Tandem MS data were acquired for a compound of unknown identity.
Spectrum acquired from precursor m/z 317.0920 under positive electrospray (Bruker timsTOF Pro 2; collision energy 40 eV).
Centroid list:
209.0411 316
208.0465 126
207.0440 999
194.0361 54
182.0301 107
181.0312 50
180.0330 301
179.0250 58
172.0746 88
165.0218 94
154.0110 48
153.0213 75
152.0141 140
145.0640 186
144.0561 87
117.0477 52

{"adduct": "[M+H]+", "formula": "C14H13ClN6O", "name": "3-chloro-N-[(5-cyclopropyl-1,2,4-oxadiazol-3-yl)methyl]-4-(1H-1,2,4-triazol-1-yl)aniline", "smiles": "Clc1cc(NCc2noc(C3CC3)n2)ccc1-n1cncn1"}
